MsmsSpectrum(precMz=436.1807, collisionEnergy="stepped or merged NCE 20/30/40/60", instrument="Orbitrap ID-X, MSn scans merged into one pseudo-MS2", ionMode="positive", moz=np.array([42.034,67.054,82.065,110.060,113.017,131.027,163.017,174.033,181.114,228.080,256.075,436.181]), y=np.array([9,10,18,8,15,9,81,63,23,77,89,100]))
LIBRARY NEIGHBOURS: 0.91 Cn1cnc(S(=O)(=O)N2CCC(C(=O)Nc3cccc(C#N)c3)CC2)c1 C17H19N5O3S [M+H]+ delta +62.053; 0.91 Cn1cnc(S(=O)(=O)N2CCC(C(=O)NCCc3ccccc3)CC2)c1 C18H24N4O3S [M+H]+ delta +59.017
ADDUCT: [M+H]+
CANDIDATE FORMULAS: C14H27FN9O2PS (+1.0 ppm), C20H26FN5O3S (-1.4 ppm), C19H34Cl2F3NS (-1.6 ppm), C21H27FN3O4P (+2.5 ppm), C30H26ClN (-4.5 ppm); 80 CHNOPSFCl formulas within 5 ppm
FORMULA: C20H26FN5O3S
PRECURSOR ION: C20H27FN5O3S+
FRAGMENTS: 256.075 C10H14N3O3S+; 228.080 C9H14N3O2S+; 181.114 C10H14FN2+; 174.033 C5H8N3O2S+; 110.060 C6H8NO+; 82.065 C5H8N+; 67.054 C5H7+; 42.034 C2H4N+
GROUPS: amide, aniline nitrogen, sulfonamide, benzene ring, piperidine, piperazine, imidazole
SMILES: Cn1cnc(S(=O)(=O)N2CCC(C(=O)N3CCN(c4ccc(F)cc4)CC3)CC2)c1
NAME: 1-(4-FLUOROPHENYL)-4-{1-[(1-METHYL-1H-IMIDAZOL-4-YL)SULFONYL]PIPERIDINE-4-CARBONYL}PIPERAZINE
